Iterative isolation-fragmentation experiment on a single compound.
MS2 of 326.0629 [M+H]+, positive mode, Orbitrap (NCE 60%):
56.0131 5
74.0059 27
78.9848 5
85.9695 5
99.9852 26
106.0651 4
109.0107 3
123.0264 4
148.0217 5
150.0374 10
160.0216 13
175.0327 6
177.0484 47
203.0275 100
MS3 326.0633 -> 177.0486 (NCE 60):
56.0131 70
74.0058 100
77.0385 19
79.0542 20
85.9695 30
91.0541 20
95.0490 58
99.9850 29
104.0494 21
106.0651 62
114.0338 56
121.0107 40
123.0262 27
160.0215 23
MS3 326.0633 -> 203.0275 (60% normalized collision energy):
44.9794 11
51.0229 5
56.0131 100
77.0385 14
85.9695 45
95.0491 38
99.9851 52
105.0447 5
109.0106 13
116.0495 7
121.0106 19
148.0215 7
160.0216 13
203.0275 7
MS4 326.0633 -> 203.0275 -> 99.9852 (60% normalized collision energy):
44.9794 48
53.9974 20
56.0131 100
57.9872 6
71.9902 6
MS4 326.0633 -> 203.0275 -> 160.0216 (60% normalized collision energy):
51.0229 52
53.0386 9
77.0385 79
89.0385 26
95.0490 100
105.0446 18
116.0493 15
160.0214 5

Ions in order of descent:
C13H16N3O3S2+ -(C4H7NO3S)-> C9H9N2S+
C13H16N3O3S2+ -(C3H9NO2S)-> C10H7N2OS+ -(C7H5N)-> C3H2NOS+
C13H16N3O3S2+ -(C3H9NO2S)-> C10H7N2OS+ -(CHNO)-> C9H6NS+
formula	C13H15N3O3S2
smiles	CS(=O)(=O)CCNC(=O)Nc1cc(-c2ccccc2)ns1
